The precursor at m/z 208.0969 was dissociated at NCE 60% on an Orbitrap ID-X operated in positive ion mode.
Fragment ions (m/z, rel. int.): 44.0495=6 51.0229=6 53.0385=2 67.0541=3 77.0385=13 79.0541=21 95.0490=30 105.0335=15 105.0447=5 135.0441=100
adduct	[M+H]+
formula	C11H13NO3
smiles	CC(=O)N(C)Cc1ccc2c(c1)OCO2
